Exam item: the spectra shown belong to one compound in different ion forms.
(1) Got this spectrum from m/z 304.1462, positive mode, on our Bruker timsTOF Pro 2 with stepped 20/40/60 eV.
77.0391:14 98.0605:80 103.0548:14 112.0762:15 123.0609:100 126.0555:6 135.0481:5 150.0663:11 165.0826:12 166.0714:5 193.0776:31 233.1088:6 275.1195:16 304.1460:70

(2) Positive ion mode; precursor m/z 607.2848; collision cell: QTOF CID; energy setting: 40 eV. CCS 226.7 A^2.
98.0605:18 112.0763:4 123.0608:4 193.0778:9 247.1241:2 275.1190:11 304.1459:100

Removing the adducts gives 303.1389 from 304.1462 as [M+H]+, 303.1388 from 607.2848 as [2M+H]+.
Question: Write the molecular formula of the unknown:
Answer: C16H18FN3O2
Question: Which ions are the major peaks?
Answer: from the [M+H]+ precursor, 275.1195 C15H16FN2O2+, 193.0776 C10H10FN2O+, 123.0609 C8H8F+, 112.0762 C6H10NO+, 98.0605 C5H8NO+
Question: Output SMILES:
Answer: Cc1cccc(Cc2noc(C3(C)CCC(=O)NC3)n2)c1F
